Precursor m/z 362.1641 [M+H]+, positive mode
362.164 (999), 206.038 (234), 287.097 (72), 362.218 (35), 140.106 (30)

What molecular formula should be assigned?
C17H23N5O2S
Precursor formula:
C17H24N5O2S+
Label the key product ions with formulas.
287.097 C14H15N4OS+; 206.038 C9H8N3OS+; 140.106 C8H14NO+
Which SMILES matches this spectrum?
CCc1csc(-n2cc(C(=O)N3CCC4OCCN(C)C4C3)cn2)n1
Instrument:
Orbitrap ID-X
Collision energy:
NCE 20%
